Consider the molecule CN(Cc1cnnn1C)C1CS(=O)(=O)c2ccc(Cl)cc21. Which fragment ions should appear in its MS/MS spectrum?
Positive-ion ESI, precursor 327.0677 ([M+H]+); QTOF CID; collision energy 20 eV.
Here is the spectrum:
- ≤ 5 %: 98.0851 200.9773 [C8H6ClO2S+]
- 5–30 %: 96.0566 [C4H6N3+] 299.0623
- > 30 %: 244.0198 [C10H11ClNO2S+] 327.0686 [C13H16ClN4O2S+]
